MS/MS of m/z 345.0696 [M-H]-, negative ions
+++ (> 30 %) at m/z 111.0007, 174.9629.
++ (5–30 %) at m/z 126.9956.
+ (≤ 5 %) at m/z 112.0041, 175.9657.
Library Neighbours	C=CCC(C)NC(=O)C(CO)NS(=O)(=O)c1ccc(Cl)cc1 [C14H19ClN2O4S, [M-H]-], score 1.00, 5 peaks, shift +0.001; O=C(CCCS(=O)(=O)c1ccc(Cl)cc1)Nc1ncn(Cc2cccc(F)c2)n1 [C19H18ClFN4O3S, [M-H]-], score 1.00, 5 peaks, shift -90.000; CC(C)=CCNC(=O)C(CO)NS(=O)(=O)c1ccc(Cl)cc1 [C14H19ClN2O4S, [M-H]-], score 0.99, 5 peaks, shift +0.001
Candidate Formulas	C13H11FN8OS (+2.4 ppm), C12H22Cl2FN2O2P (-3.2 ppm), C14H19ClN2O4S (+4.2 ppm), C11H14F4N2O6 (-5.6 ppm), C12H10F4N6O2 (-9.4 ppm); 114 CHNOPSFCl formulas within 10 ppm
Formula	C14H19ClN2O4S
Precursor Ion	C14H18ClN2O4S-
Fragments	174.9629 C6H4ClO2S-; 111.0007 C6H4Cl-
Groups	amide; alcohol; sulfonamide; benzene ring; aryl chloride
Smiles	CC1(C)CC1NC(=O)C(CO)NS(=O)(=O)c1ccc(Cl)cc1
Name	2-(4-chlorobenzenesulfonamido)-N-[(1S)-2,2-dimethylcyclopropyl]-3-hydroxypropanamide
Instrument	Bruker timsTOF Pro 2
Collision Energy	40 eV
Ccs	178.1
